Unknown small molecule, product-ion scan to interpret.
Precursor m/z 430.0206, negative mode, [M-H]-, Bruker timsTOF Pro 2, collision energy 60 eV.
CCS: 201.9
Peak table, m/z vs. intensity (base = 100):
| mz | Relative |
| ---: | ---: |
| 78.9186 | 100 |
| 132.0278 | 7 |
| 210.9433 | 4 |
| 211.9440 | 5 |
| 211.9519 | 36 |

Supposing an [M-H]- ion, M works out to 430.0206 + 1.0073 = 431.0279 Da.
Elemental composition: C19H15BrFN3O3, -0.5 ppm, RDBE 13.
Subformula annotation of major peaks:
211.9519 C8H4BrFN-, loss of C11H10N2O3
78.9186 Br-, loss of C19H14FN3O3; bromide
Identified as 6-bromo-4-fluoro-N-{[3-(2-oxo-1,3-oxazolidin-3-yl)phenyl]methyl}-1H-indole-2-carboxamide (C19H15BrFN3O3); SMILES: O=C(NCc1cccc(N2CCOC2=O)c1)c1cc2c(F)cc(Br)cc2[nH]1
